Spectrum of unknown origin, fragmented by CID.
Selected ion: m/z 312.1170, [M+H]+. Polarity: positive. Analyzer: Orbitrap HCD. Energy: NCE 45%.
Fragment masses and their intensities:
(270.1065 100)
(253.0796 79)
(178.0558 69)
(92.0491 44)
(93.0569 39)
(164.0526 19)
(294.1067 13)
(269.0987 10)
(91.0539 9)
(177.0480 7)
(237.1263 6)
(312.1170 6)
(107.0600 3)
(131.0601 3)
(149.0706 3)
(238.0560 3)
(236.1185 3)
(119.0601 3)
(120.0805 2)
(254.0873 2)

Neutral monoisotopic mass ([M+H]+): 312.1170 - 1.0073 = 311.1097 Da
There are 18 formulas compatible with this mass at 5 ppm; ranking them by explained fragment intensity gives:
C17H17N3OS +1.6 ppm, 100%
C14H18FN3O2S -2.1 ppm, 99%
C12H20F2NO4P -0.2 ppm, 90%
C16H19ClFNO2 +2.9 ppm, 90%
Fragment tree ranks C17H17N3OS first (+1.6 ppm, RDBE 11).
So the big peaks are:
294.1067 C17H16N3S+, loss of water (H2O)
270.1065 C15H16N3S+, loss of ketene (C2H2O)
253.0796 C15H13N2S+, loss of C2H5NO
178.0558 C9H10N2S+, loss of C8H8NO
177.0480 C9H9N2S+, loss of C8H9NO
164.0526 C9H10NS+, loss of C8H8N2O
107.0600 C6H7N2+, loss of C11H11NOS
93.0569 C6H7N+, loss of C11H11N2OS
92.0491 C6H6N+, loss of C11H12N2OS
Fragments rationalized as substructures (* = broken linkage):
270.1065 *N(Cc1cccnc1)c1nc2cc(C)c(C)cc2s1
178.0558 *N(*)c1nc2cc(C)c(C)cc2s1
177.0480 *N(*)c1nc2cc(C)c(C)cc2s1
164.0526 *c1nc2cc(C)c(C)cc2s1
Structure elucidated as CC(=O)N(Cc1cccnc1)c1nc2cc(C)c(C)cc2s1; its formula is C17H17N3OS.
